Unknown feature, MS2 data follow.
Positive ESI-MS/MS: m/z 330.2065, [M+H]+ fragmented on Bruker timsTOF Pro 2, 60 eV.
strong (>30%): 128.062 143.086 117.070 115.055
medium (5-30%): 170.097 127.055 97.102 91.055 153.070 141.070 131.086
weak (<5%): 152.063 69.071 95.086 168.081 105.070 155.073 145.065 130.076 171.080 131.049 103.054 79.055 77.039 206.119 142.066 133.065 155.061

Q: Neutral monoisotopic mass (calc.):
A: 329.1991
Q: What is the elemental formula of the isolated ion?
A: C20H28NO3+
Q: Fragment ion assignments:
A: 170.097 C12H12N+, 143.086 C11H11+, 128.062 C10H8+, 127.055 C10H7+, 117.070 C9H9+, 115.055 C9H7+, 97.102 C7H13+, 91.055 C7H7+
Q: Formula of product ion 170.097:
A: C12H12N+
Q: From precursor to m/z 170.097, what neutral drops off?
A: C8H16O3
Q: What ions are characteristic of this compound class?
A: 91.055 = benzyl/tropylium
Q: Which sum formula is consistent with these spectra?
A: C20H27NO3
Q: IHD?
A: 8
Q: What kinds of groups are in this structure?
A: carboxylic acid; amide; benzene ring; piperidine
Q: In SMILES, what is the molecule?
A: CC1CCCC(C(=O)N2CCC(c3ccccc3C(=O)O)CC2)C1
Q: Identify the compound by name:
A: 2-[1-(3-methylcyclohexanecarbonyl)piperidin-4-yl]benzoic acid
